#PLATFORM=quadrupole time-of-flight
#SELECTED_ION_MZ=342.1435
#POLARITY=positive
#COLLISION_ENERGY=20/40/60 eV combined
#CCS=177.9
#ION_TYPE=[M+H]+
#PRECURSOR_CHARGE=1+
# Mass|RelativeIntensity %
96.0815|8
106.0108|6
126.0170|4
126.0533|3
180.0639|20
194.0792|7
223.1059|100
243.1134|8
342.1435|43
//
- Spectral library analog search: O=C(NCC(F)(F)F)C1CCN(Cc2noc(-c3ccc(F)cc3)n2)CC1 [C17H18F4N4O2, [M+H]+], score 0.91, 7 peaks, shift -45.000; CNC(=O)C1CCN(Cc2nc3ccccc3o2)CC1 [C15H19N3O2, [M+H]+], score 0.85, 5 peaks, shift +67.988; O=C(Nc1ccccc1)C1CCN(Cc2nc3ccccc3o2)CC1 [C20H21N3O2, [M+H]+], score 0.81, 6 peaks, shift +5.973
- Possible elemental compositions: C13H28ClN3OS2 (0.0 ppm), C7H20F4N7O2P (+2.9 ppm), C16H18F3N3O2 (+3.3 ppm), C11H19ClF3N7 (+5.8 ppm), C19H15N7 (-7.8 ppm); 56 CHNOPSFCl formulas within 10 ppm
- Molecular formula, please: C16H18F3N3O2
- Annotate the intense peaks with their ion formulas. 243.1134 C14H15N2O2+; 223.1059 C9H14F3N2O+; 194.0792 C8H11F3NO+; 180.0639 C7H9F3NO+; 96.0815 C6H10N+
- Please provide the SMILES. N1(Cc2nc3ccccc3o2)CCC(C(=O)NCC(F)(F)F)CC1
